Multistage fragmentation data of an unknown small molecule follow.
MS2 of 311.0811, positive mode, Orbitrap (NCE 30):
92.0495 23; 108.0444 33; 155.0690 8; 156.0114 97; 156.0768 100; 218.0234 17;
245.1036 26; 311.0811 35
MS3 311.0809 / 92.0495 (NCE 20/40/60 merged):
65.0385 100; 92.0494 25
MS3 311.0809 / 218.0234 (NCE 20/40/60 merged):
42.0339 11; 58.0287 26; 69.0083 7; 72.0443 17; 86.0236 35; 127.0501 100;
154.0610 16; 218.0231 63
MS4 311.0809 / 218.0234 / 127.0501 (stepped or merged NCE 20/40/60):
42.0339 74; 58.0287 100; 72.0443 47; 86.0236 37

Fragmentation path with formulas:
C12H15N4O4S+, minus C6H9N3O4S gives C6H6N+
C12H15N4O4S+, minus C6H7N gives C6H8N3O4S+, minus CHNO2S gives C5H7N2O2+
Which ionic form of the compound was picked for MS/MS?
[M+H]+
What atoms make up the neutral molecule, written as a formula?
C12H14N4O4S
What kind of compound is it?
Benzenoids > Benzene and substituted derivatives > Benzenesulfonamides
Identify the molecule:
sulfadimethoxine
Compound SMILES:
c1cc(N)ccc1S(=O)(=O)Nc1cc(OC)nc(OC)n1
